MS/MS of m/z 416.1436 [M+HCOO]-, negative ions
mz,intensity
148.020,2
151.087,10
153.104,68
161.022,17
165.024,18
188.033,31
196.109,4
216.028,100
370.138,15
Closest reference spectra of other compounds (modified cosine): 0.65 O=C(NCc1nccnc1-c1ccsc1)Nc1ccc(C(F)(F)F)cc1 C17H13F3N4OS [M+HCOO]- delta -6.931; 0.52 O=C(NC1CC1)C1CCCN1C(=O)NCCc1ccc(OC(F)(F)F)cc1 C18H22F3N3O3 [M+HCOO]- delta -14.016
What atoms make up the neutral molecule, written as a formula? C17H20F3N3O3
Key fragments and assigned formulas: 216.028 C9H5F3NO2-, 188.033 C8H5F3NO-, 153.104 C8H13N2O-
Inferred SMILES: CN1CC2C(CCCN2C(=O)NCc2ccc(OC(F)F)c(F)c2)C1=O
Instrument: Bruker timsTOF Pro 2
Which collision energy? 40 eV
Collision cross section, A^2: 195.1
